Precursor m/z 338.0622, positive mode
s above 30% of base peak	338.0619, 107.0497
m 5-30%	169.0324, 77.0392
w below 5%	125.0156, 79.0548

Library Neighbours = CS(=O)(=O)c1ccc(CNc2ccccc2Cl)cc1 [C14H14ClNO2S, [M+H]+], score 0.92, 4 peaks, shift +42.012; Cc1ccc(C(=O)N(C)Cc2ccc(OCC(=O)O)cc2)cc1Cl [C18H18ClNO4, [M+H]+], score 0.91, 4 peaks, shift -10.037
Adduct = [M+H]+
Formula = C16H16ClNO3S
Precursor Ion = C16H17ClNO3S+
Groups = amide; sulfone; benzene ring; aryl chloride
Smiles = CS(=O)(=O)c1ccc(CNC(=O)Cc2ccc(Cl)cc2)cc1
Instrument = Bruker timsTOF Pro 2
Collision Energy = stepped 20/40/60 eV
Ccs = 188.3
